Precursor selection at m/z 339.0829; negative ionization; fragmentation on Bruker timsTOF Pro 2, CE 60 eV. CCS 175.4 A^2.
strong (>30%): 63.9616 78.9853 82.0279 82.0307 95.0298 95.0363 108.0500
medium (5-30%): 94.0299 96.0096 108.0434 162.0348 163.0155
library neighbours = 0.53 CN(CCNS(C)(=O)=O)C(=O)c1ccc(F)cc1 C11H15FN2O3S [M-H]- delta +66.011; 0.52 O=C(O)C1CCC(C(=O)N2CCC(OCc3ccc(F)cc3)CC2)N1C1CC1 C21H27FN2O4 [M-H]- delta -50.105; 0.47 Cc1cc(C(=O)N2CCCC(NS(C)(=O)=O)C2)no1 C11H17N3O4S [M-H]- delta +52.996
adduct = [M-H]-
formula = C15H17FN2O4S
fragments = 108.0500 C3H10NOS-; 95.0298 C6H4F-; 78.9853 CH3O2S-
smiles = Cc1cc(CS(=O)(=O)CC(=O)NC(C)c2ccc(F)cc2)no1
